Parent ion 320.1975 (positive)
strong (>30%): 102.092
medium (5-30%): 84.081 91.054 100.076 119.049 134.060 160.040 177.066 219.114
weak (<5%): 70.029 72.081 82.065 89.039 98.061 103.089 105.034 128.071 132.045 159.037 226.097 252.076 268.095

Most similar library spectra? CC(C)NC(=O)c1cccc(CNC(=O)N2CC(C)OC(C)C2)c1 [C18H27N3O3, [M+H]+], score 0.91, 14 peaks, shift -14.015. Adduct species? [M+H]+. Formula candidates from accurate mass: C10H25N9OS (-0.2 ppm), C17H25N3O3 (+2.0 ppm), C11H26N7O2P (+5.2 ppm), C12H25F4N3O2 (+6.1 ppm), C12H23F2N7O (-9.4 ppm); 16 CHNOPSFCl formulas within 10 ppm. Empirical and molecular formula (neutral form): C17H25N3O3. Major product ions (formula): 177.066 C9H9N2O2+, 160.040 C9H6NO2+, 119.049 C8H7O+, 102.092 C5H12NO+, 84.081 C5H10N+. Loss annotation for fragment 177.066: C8H17NO. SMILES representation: CC(C)NC(=O)c1cccc(CNC(=O)N2CCOC(C)C2)c1. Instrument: Bruker timsTOF Pro 2. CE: 40 eV. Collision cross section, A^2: 178.9.
